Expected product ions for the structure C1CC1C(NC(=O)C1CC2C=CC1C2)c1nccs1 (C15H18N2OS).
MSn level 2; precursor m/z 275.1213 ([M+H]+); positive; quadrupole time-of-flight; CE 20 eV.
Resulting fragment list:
mz 93.071 abundance 11; mz 121.065 abundance 7; mz 138.038 abundance 100; mz 140.034 abundance 6; mz 155.065 abundance 5; mz 209.075 abundance 83; mz 275.121 abundance 18
